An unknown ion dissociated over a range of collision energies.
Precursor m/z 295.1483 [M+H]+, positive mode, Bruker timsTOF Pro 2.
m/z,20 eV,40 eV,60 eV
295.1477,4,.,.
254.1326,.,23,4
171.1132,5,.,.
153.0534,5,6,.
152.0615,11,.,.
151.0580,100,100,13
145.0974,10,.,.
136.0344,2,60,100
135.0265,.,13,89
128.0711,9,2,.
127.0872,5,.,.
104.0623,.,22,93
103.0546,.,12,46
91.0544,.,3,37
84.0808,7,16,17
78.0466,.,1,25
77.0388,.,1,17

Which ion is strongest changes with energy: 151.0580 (C9H11S+) at the low end, 136.0344 (C8H8S+) at the high end.
1. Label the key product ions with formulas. 151.0580 C9H11S+, 136.0344 C8H8S+, 135.0265 C8H7S+, 104.0623 C8H8+, 103.0546 C8H7+, 91.0544 C7H7+, 84.0808 C5H10N+, 78.0466 C6H6+
2. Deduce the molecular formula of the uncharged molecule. C15H22N2O2S
3. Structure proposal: CSc1ccc(C(C)NC(=O)N2CCC(C)(O)C2)cc1
